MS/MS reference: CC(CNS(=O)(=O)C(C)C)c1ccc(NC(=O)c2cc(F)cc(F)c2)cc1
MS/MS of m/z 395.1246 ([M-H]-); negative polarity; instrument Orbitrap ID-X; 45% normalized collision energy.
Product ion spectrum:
78.9729;3 [HNO2S-] 79.9807;37 [H2NO2S-] 113.0204;12 [C6H3F2-] 122.0277;100 [C3H8NO2S-] 146.0607;9 [C9H8NO-] 258.0727;3 259.0808;4 281.0952;3 [C13H17N2O3S-] 289.1149;3 395.1222;3.
